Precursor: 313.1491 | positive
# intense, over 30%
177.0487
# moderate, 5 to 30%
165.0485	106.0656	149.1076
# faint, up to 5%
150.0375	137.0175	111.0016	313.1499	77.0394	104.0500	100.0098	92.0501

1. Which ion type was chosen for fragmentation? [M+H]+
2. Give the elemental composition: C17H20N4S
3. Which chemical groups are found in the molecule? tertiary amine, pyridine, imidazole, thiazole
4. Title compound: ({6-cyclopropylimidazo[2,1-b][1,3]thiazol-5-yl}methyl)(methyl)[2-(pyridin-4-yl)ethyl]amine
5. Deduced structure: CN(CCc1ccncc1)Cc1c(C2CC2)nc2sccn12
6. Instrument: Bruker timsTOF Pro 2
7. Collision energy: 20/40/60 eV combined
